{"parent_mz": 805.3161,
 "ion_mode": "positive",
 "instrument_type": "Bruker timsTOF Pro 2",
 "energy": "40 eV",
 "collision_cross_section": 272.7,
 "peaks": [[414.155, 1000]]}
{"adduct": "[2M+Na]+", "formula": "C21H21N5O3", "precursor_ion": "C42H42N10NaO6+"}
